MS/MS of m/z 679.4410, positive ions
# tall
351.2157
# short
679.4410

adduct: [2M+Na]+
formula: C19H28N4O
fragments: 351.2157 C19H28N4NaO+
instrument: Bruker timsTOF Pro 2
collision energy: 20 eV
ccs: 269.2
